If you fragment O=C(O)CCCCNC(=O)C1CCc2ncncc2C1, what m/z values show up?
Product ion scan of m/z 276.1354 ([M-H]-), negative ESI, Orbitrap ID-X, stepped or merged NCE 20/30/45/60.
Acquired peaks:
41.998 [98], 116.071 [380], 117.045 [149], 131.061 [198], 133.076 [138], 176.082 [109], 232.145 [273], 276.135 [1000]
